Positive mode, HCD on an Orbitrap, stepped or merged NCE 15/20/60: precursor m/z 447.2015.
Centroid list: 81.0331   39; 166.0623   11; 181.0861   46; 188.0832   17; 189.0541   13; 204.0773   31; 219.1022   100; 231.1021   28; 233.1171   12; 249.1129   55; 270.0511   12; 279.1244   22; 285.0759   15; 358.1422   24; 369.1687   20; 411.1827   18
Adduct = [M+H]+
Neutral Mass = 446.1941
Precursor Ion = C24H31O8+
Fragments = 369.1687 C22H25O5+; 249.1129 C14H17O4+; 231.1021 C14H15O3+; 219.1022 C13H15O3+; 204.0773 C12H12O3+; 188.0832 C12H12O2+; 181.0861 C10H13O3+; 81.0331 C5H5O+
Formula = C24H30O8
Rdbe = 10
Class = Lignans, neolignans and related compounds / Furanoid lignans
Np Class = Shikimates and Phenylpropanoids / Lignans / Furofuranoid lignans
Groups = methoxy, benzene ring
Name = Yangambin
Smiles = COc1c(OC)cc(C2OCC3C(c4cc(OC)c(OC)c(OC)c4)OCC23)cc1OC
